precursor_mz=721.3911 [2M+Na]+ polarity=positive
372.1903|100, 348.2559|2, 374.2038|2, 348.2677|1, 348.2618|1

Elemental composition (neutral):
C18H27N3O4
Instrument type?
Bruker timsTOF Pro 2
Which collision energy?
40 eV
Collision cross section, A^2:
272.2
